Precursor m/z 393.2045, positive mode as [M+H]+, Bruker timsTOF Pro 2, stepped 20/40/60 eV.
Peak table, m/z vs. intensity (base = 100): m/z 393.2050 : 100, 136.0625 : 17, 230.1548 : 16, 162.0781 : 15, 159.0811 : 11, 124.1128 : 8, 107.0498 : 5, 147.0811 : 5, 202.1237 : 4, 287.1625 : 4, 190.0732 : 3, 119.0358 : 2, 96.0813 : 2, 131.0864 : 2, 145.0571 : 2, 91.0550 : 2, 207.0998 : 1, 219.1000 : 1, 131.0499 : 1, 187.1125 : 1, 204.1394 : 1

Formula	C21H24N6O2
Smiles	CC(C(=O)N1CCC2(CCc3ccccc3O2)CC1)n1cnc2c(N)ncnc21
Name	2-(6-amino-9H-purin-9-yl)-1-{3,4-dihydrospiro[1-benzopyran-2,4'-piperidin]-1'-yl}propan-1-one
